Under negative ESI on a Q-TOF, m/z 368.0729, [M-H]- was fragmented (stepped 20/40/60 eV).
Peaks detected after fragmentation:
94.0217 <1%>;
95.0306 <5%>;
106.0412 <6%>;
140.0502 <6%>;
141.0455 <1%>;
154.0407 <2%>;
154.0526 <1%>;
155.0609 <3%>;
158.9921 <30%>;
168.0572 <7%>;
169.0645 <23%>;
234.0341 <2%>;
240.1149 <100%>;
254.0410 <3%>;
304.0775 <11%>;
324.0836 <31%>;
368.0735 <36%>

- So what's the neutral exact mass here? 369.0795
- PRECURSOR_FORMULA: C15H15FN3O5S-
- Fragment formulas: 324.0836 C14H15FN3O3S-, 254.0410 C10H9FN3O2S-, 158.9921 C6H4FO2S-, 106.0412 C5H4N3-, 95.0306 C6H4F-
- Give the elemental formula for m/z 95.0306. C6H4F-
- Annotated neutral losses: CO2 (carbon dioxide) to 324.0836
- Formula: C15H16FN3O5S
- RDBE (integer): 9
- Substructure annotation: carboxylic acid; aniline nitrogen; sulfonamide; benzene ring; pyrazole; aryl fluoride
- Structure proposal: O1CCC(n2ncc(NS(=O)(=O)c3ccc(C(=O)O)cc3F)c2C)C1
- Name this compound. 3-fluoro-4-{[5-methyl-1-(oxolan-3-yl)-1H-pyrazol-4-yl]sulfamoyl}benzoic acid
